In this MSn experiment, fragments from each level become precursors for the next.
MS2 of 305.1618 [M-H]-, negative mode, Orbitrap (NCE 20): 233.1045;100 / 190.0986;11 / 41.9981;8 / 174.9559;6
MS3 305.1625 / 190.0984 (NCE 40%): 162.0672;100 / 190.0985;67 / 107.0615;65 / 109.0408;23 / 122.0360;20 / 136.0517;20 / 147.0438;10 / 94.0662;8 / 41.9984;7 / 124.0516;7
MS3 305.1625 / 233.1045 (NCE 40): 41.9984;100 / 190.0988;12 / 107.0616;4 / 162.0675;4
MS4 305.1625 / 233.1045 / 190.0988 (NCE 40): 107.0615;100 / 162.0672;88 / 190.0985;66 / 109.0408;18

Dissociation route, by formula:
C15H21N4O3-, minus C5H9NO2 gives C10H12N3O-
C15H21N4O3-, minus C4H8O gives C11H13N4O2-, minus CHNO gives C10H12N3O-
FORMULA	C15H22N4O3
SMILES	Cc1cc(=O)[nH]c(N2CCCC(NC(=O)OCC3CC3)C2)n1
